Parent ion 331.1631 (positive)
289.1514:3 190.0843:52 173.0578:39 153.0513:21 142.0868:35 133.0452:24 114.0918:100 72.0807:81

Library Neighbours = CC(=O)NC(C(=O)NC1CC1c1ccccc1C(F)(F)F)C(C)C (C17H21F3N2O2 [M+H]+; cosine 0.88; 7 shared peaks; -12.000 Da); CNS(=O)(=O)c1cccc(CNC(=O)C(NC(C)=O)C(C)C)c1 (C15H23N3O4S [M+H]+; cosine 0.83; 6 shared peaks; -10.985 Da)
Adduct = [M+H]+
Candidate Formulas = C16H21F3N2O2 (+0.9 ppm), C10H26N4O6S (-4.5 ppm), C15H29Cl2FO2 (+9.0 ppm), C13H25F3N2O2S (-9.3 ppm), C14H29ClFO3P (+9.5 ppm); 46 CHNOPSFCl formulas within 10 ppm
Formula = C16H21F3N2O2
Groups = amide, benzene ring, trifluoromethyl
Smiles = CC(=O)NC(C(=O)NCCc1ccc(C(F)(F)F)cc1)C(C)C
Name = 2-acetamido-3-methyl-N-{2-[4-(trifluoromethyl)phenyl]ethyl}butanamide
Instrument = Bruker timsTOF Pro 2
Collision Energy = stepped 20/40/60 eV
Ccs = 171.0
